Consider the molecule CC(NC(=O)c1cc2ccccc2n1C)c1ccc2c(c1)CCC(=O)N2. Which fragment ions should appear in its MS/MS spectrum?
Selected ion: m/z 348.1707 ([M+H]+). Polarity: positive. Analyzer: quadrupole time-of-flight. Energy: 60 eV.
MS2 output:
70.028 14
89.038 50
117.058 38
118.066 17
120.081 44
128.051 14
128.063 20
130.066 22
132.081 93
133.075 26
146.058 13
146.097 28
147.071 30
158.061 100
160.064 23
174.092 65
175.083 15
199.079 16
Ion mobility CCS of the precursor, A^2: 200.6
